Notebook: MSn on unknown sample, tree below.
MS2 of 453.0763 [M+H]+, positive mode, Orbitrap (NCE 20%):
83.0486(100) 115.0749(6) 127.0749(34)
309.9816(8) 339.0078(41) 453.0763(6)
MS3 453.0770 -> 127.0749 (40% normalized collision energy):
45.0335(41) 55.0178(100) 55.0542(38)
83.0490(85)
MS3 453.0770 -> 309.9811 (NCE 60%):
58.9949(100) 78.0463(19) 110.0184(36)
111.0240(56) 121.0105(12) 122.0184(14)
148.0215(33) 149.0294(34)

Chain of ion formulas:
C17H20F3N2O5S2+ -(C10H9F3N2O3S2)-> C7H11O2+
C17H20F3N2O5S2+ -(C7H13NO2)-> C10H7F3NO3S2+
Provide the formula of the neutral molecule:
C17H19F3N2O5S2
Class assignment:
Organoheterocyclic compounds > Azaspirodecane derivatives
Can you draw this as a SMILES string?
S(=O)(=O)(c1c(C)sc(C)c1-c1cc(C(F)(F)F)on1)N1CCC2(CC1)OCCO2
